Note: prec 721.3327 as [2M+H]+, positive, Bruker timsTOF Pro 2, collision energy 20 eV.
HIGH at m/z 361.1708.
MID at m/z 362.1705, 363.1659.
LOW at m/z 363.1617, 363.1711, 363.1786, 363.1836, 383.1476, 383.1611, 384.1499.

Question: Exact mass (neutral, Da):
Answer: 360.1620
Question: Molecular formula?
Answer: C18H24N4O2S
